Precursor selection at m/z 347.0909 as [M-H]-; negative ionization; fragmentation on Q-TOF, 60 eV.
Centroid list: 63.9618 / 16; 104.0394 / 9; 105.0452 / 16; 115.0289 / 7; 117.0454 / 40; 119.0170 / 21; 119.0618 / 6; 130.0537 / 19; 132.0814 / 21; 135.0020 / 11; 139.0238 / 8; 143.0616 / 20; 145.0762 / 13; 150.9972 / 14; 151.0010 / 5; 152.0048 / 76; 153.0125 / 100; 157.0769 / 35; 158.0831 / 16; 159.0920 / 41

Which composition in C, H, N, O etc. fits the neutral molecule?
C14H21FN2O3S2
Groups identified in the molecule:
aniline nitrogen; sulfonamide; benzene ring
Assigned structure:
O=S(=O)(CCCCF)Nc1ccc(N=S2(=O)CCCC2)cc1
